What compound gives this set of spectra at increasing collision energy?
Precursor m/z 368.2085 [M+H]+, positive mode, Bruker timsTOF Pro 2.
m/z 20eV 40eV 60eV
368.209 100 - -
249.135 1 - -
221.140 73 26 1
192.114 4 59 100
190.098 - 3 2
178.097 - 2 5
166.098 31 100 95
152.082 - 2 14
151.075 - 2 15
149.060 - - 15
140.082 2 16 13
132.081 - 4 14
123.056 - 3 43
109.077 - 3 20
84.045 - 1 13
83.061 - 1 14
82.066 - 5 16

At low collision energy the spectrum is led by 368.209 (C20H26N5O2+); at high energy, 192.114 (C10H14N3O+) takes over.
1. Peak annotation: 221.140 C11H17N4O+; 192.114 C10H14N3O+; 166.098 C8H12N3O+; 152.082 C7H10N3O+; 140.082 C6H10N3O+; 132.081 C9H10N+; 123.056 C6H7N2O+; 109.077 C6H9N2+
2. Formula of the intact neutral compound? C20H25N5O2
3. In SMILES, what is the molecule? C1CN(c2nc(C)cc(OC)n2)CCN1CC(=O)N1CCc2ccccc21
